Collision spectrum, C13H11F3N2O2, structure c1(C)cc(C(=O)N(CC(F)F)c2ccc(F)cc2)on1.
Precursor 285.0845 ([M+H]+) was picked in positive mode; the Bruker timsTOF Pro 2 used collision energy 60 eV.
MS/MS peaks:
74.0160 3
75.0234 10 C6H3+
82.0292 100 C4H4NO+
95.0297 41 C6H4F+
97.0455 5
107.0293 7 C7H4F+
109.0370 31
122.0405 18 C7H5FN+
124.0562 25 C7H7FN+
127.0358 29
134.0406 5 C8H5FN+
135.0479 7 C8H6FN+
136.0559 3 C8H7FN+
137.0277 14 C7H4FNO+
148.0560 3
154.0449 3 C8H6F2N+
Collision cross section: 156.6
